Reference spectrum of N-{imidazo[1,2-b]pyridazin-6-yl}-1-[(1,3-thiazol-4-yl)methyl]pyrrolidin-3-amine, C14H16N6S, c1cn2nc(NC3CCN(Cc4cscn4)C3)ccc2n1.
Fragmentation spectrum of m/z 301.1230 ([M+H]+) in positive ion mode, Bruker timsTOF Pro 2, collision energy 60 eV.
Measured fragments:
strong (>30%): 98.007 [C4H4NS+] 120.057 [C6H6N3+]
medium (5-30%): 70.996 82.066 [C5H8N+] 119.049 [C6H5N3+] 132.057 [C7H6N3+] 134.061 135.067 [C6H7N4+] 147.067 [C7H7N4+] 159.068 [C8H7N4+] 161.083 [C8H9N4+]
weak (<5%): 118.041 [C6H4N3+]
Collision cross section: 166.7
